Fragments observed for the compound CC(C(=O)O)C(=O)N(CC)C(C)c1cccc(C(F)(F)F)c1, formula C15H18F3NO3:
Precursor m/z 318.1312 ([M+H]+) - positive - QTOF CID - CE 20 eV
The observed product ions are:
128.0713 666
146.0820 434
153.0518 40
173.0582 999
318.1321 94
